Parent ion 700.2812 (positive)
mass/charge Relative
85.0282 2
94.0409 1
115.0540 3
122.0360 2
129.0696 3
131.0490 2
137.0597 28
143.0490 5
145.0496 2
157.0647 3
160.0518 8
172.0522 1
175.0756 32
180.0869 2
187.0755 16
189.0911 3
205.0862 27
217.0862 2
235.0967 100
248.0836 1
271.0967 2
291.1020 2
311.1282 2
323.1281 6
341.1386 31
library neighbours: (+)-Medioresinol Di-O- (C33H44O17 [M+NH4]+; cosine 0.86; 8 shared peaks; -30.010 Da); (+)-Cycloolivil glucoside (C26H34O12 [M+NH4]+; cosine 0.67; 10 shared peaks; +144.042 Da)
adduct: [M+NH4]+
formula: C32H42O16
class: Lignans, neolignans and related compounds > Lignan glycosides
np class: Shikimates and Phenylpropanoids; Lignans; Furofuranoid lignans
smiles: C1(O)C(CO)OC(Oc2ccc(C3OCC4C(c5ccc(OC6OC(CO)C(O)C(O)C6O)c(OC)c5)OCC34)cc2OC)C(O)C1O
name: Pinoresinol diglucoside
reported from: Eucommia ulmoides, Sedum sarmentosum and 1 more
instrument: Orbitrap ID-X
collision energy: NCE 15/20/60 merged
